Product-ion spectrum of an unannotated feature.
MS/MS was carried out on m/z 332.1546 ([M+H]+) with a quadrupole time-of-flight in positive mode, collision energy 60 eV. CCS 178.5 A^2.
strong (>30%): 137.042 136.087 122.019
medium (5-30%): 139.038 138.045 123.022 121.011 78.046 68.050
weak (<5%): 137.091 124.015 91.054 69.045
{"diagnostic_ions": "91.054 = benzyl/tropylium", "formula": "C16H21N5OS", "smiles": "CSc1ccc(CNC(=O)NC2CCCn3nc(C)nc32)cc1"}
